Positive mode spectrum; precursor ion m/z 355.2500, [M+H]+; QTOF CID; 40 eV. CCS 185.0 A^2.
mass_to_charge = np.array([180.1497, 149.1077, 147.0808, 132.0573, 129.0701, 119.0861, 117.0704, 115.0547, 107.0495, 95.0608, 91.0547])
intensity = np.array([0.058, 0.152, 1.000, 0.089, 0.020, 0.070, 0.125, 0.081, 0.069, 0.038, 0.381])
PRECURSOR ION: C21H31N4O+
DIAGNOSTIC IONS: 91.0547 = benzyl/tropylium
FORMULA: C21H30N4O
SMILES: COc1ccccc1C=CCNCC1CCCN(C)C1c1ccnn1C
